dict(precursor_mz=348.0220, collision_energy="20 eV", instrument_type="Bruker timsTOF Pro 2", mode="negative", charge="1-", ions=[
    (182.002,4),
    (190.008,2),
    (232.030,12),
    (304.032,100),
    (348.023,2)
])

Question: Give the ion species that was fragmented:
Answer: [M-H]-
Question: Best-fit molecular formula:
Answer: C15H12ClN3O3S
Question: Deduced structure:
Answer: Cc1cn2c(=O)c(C(=O)Nc3cc(Cl)cc(C)c3O)cnc2s1
